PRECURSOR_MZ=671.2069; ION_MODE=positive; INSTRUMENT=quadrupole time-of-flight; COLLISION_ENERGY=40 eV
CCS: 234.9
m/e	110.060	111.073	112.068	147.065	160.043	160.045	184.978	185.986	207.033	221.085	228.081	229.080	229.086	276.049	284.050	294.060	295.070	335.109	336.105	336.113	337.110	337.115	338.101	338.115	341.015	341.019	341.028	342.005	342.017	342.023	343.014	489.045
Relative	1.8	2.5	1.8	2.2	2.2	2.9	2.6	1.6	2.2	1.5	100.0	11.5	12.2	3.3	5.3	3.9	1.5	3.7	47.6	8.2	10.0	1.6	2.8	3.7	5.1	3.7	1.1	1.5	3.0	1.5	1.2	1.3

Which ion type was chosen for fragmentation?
[2M+H]+
Computed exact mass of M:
335.0991
Formula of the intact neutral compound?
C17H18FNO3S
What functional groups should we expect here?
amide; sulfone; benzene ring; aryl fluoride
Identify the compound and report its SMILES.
CC(C)S(=O)(=O)Cc1cccc(NC(=O)c2cccc(F)c2)c1
